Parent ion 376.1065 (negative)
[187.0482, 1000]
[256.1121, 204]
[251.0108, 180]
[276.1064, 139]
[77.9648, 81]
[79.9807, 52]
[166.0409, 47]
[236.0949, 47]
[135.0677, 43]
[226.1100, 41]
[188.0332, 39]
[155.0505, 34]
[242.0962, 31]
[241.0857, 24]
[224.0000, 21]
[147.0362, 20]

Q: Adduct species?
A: [M-H]-
Q: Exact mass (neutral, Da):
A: 377.1133
Q: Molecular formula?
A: C14H18F3N5O2S
Q: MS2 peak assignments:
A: 251.0108 C8H6F3N2O2S-, 135.0677 C6H7N4-, 79.9807 H2NO2S-, 77.9648 NO2S-
Q: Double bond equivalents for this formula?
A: 7
Q: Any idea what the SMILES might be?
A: CC(C)c1nnc(CNc2ccc(S(N)(=O)=O)cc2C(F)(F)F)n1C
Q: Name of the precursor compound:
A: 4-({[4-methyl-5-(propan-2-yl)-4H-1,2,4-triazol-3-yl]methyl}amino)-3-(trifluoromethyl)benzene-1-sulfonamide
Q: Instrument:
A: Bruker timsTOF Pro 2
Q: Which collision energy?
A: 60 eV
Q: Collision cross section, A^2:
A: 203.0
